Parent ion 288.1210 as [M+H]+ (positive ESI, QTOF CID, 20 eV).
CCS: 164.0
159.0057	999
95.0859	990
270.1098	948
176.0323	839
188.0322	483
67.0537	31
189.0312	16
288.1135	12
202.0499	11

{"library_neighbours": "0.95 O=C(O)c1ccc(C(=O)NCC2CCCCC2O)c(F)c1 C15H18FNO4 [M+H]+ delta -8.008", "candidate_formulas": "C14H16F3NO2 (+1.4 ppm), C12H13N7O2 (+2.3 ppm), C11H17F4NO3 (-2.6 ppm), C10H23FNO3PS (+5.9 ppm); 32 CHNOPSFCl formulas within 10 ppm", "formula": "C14H16F3NO2", "fragments": "270.1098 C14H15F3NO+, 188.0322 C8H5F3NO+, 176.0323 C7H5F3NO+, 159.0057 C7H2F3O+, 95.0859 C7H11+, 67.0537 C5H7+", "smiles": "C1CCC(C(O)CNC(=O)c2cc(F)c(F)c(F)c2)C1"}
